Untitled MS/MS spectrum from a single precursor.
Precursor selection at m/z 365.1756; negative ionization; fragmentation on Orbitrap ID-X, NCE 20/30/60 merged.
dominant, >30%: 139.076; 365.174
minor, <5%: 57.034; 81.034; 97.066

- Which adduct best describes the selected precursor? [M-H]-
- Monoisotopic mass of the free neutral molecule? 366.1831
- What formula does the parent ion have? C23H25O4-
- Main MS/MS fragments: 139.076 C8H11O2-; 97.066 C6H9O-
- Precursor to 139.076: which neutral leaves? C15H14O2
- Predicted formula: C23H26O4
- What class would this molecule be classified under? 1-benzopyrans
- Canonical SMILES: CC1(C)CC(=O)C(C2C3=C(CC(C)(C)CC3=O)Oc3ccccc32)C(=O)C1
